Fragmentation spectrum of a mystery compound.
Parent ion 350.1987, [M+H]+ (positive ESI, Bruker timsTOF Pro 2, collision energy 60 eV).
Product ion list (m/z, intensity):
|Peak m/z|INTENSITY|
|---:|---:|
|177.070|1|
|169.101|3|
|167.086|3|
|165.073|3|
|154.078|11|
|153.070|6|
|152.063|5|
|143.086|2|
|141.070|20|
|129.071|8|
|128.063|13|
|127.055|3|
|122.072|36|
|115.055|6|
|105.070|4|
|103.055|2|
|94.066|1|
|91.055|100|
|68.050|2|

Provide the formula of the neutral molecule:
C20H23N5O
What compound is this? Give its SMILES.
n1c(C2CC2)n[nH]c1CNC(=O)N1C2C=C(c3ccccc3)CC1CC2
